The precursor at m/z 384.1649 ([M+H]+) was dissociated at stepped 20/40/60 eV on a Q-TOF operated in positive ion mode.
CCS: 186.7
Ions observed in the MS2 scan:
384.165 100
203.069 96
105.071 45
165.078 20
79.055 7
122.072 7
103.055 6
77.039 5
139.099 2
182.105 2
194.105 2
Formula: C17H20F3N5O2
Precursor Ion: C17H21F3N5O2+
Fragments: 203.069 C10H10F3O+
Groups: urea; benzene ring; trifluoromethyl
Smiles: O(CC(F)(F)F)c1cc(C)ccc1CNC(=O)NC1CCc2ncnn2C1
